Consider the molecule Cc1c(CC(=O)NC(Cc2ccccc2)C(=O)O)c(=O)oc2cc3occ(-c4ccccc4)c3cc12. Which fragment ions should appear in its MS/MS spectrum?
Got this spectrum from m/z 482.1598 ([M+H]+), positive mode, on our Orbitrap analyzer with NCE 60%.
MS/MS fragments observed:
high (> 30 %):
289.0863 [C19H13O3+]
mid (5–30 %):
202.0780; 233.0965 [C17H13O+]; 261.0912 [C18H13O2+]
low (≤ 5 %):
190.0779; 205.1014; 215.0859
